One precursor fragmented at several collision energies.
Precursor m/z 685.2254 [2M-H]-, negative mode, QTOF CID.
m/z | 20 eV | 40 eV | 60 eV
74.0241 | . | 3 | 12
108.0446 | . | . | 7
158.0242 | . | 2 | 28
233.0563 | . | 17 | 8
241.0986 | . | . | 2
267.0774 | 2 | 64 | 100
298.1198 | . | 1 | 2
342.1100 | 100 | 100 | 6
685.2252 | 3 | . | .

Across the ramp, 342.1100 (C17H16N3O5-) is the base peak at the low end and 267.0774 (C15H11N2O3-) at the high end.
Elemental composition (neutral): C17H17N3O5
Can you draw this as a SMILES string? Cn1c(C(=O)Nc2ccc(CC(=O)NCC(=O)O)cc2)cccc1=O
